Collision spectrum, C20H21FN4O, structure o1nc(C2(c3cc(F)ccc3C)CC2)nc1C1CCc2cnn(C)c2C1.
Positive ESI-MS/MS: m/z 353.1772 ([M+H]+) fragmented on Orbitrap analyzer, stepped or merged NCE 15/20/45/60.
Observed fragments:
    {67.054, 53}
    {93.057, 47}
    {94.065, 237} "C6H8N+"
    {95.049, 50}
    {95.060, 38} "C5H7N2+"
    {108.080, 69} "C7H10N+"
    {109.044, 132} "C7H6F+"
    {118.065, 30} "C8H8N+"
    {120.068, 53} "C7H8N2+"
    {133.076, 57} "C8H9N2+"
    {134.052, 33} "C9H7F+"
    {135.091, 972} "C8H11N2+"
    {147.060, 31} "C10H8F+"
    {163.086, 33} "C9H11N2O+"
    {191.098, 30} "C11H12FN2+"
    {353.177, 999} "C20H22FN4O+"
